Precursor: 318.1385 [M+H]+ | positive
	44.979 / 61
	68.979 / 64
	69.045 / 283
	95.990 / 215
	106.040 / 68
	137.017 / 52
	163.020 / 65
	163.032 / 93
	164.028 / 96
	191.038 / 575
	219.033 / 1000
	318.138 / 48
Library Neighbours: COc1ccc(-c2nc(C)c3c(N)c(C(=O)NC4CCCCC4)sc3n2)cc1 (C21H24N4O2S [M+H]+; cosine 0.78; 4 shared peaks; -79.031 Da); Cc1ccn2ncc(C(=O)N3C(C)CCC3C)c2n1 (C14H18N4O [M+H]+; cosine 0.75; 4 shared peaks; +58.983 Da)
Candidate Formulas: C15H25ClNO2P (+0.3 ppm), C16H25Cl2NO (-0.3 ppm), C15H19N5OS (+0.6 ppm), C11H22ClF2N3O3 (-1.7 ppm), C10H19F4N5S (+4.7 ppm); 21 CHNOPSFCl formulas within 5 ppm
Formula: C15H19N5OS
Precursor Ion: C15H20N5OS+
Groups: amide, thioether, pyrazole
Smiles: C1CCC(NC(=O)CSc2ccc(-n3cccn3)nn2)CC1
Instrument: Orbitrap ID-X, MSn scans merged into one pseudo-MS2
Collision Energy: NCE 15/20/40/60 merged
